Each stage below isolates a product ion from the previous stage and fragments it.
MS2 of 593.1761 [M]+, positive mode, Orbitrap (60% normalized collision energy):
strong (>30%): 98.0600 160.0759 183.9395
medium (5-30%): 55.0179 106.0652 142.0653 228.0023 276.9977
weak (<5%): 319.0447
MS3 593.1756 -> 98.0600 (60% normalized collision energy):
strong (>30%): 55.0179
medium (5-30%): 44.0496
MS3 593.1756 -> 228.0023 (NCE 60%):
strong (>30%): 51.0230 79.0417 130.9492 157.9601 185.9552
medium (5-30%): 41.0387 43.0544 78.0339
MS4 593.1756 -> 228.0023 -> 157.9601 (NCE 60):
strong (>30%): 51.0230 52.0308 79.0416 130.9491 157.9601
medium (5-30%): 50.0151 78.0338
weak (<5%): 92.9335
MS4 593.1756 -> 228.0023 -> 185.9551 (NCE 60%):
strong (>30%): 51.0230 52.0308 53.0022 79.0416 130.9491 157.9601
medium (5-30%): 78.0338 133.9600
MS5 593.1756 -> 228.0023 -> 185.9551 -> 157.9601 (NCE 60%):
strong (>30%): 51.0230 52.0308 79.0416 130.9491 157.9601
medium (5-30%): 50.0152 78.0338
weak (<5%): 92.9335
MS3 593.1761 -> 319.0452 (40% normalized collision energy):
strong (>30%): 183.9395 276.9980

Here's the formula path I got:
C30H34BrN4O4+ -(C25H26BrN3O3)-> C5H8NO+
C30H34BrN4O4+ -(C21H23N3O3)-> C9H11BrNO+ -(C4H6O)-> C5H5BrN+
C30H34BrN4O4+ -(C21H23N3O3)-> C9H11BrNO+ -(C3H6)-> C6H5BrNO+ -(CO)-> C5H5BrN+
Q: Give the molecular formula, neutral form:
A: C30H34BrN4O4+
Q: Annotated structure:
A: CCC[n+]1cc(Br)cc(C(=O)N(CCC(=O)NCCOC(=O)N2CCc3ccccc3C2)c2ccccc2)c1
